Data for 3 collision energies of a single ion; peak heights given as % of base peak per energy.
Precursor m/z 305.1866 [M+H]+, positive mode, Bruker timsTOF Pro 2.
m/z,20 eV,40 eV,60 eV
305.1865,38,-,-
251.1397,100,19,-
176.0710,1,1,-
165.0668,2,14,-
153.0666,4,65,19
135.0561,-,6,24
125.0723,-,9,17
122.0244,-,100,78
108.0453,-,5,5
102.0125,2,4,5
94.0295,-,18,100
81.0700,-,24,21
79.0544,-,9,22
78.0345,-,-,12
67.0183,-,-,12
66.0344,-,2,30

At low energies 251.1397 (C13H19N2O3+) dominates the spectrum; 94.0295 (C5H4NO+) does so at high energies.
{"formula": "C17H24N2O3", "smiles": "CN(CC1CCCCO1)C(=O)c1ccnc(OC2CCC2)c1"}
